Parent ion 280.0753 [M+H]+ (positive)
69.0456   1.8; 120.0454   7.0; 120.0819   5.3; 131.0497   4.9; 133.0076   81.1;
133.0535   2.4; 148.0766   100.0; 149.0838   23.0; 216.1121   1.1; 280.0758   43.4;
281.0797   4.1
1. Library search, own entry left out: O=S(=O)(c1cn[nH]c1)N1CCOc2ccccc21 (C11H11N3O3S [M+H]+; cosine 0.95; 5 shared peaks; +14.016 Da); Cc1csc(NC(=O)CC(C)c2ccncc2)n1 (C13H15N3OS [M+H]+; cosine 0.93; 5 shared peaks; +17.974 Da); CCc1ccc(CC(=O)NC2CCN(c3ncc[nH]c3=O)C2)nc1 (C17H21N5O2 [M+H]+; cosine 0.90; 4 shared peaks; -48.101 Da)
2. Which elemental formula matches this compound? C12H13N3O3S
3. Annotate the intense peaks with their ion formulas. 148.0766 C9H10NO+, 133.0076 C3H5N2O2S+, 131.0497 C9H7O+, 120.0819 C8H10N+, 120.0454 C7H6NO+
4. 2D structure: CC1CN(S(=O)(=O)c2cn[nH]c2)c2ccccc2O1
5. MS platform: Bruker timsTOF Pro 2
6. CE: 20 eV
7. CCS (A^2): 164.3
